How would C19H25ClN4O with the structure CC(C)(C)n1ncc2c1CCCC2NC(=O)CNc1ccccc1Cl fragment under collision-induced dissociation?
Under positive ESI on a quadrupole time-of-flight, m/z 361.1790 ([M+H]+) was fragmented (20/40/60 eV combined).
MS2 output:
{"peaks": [[77.0386,24],[94.0653,80],[121.0765,1000],[140.0268,67],[305.1168,221],[361.1790,78]]}
CCS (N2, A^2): 185.9
